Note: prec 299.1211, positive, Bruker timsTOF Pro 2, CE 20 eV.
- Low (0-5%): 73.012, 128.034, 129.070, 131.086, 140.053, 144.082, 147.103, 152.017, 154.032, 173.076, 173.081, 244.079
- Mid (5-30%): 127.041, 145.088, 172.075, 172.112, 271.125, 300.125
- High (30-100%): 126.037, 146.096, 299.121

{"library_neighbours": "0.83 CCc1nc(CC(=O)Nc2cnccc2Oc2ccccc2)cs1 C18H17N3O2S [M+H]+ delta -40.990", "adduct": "[M+H-CH3OH]+", "neutral_mass": "330.1402", "formula": "C18H22N2O2S", "smiles": "COC(C)c1nc(C)c(C(=O)N2CCc3ccccc3CC2)s1"}
